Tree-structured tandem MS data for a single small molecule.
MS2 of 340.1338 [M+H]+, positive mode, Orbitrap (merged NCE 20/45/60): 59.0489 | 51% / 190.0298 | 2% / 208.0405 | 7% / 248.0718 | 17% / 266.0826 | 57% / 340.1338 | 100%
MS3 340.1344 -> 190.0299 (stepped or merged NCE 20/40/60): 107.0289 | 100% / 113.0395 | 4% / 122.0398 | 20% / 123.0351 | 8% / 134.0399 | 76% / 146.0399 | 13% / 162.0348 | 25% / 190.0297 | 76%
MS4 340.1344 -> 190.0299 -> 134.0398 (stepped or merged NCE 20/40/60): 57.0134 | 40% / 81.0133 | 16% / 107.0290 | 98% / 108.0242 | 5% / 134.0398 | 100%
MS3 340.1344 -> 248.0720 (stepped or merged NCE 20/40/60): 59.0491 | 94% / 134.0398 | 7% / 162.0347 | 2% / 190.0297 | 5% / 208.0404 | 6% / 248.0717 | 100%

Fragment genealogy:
C20H19FNO3+ -(C10H14O)-> C10H5FNO2+ -(C2O2)-> C8H5FN+
C20H19FNO3+ -(C7H8)-> C13H11FNO3+
FORMULA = C20H18FNO3
SMILES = COCCn1cc(C(=O)c2ccc(C)cc2)c(=O)c2cc(F)ccc21
